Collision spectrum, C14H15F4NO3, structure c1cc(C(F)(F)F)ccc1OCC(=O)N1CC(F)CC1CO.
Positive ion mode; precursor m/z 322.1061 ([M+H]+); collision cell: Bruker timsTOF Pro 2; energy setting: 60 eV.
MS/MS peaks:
Large [>30%] | 145.0264
Medium [5-30%] | 127.0357 102.0713 95.0292 82.0650 80.0491
Small [<5%] | 130.0661 68.0492
CCS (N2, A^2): 171.2
